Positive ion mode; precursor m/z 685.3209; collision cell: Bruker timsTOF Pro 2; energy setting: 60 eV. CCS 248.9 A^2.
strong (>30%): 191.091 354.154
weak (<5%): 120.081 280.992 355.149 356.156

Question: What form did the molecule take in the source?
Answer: [2M+Na]+
Question: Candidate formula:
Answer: C16H21N5O3
Question: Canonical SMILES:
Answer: COc1cccc(CNC(=O)N2CCOC(c3nncn3C)C2)c1
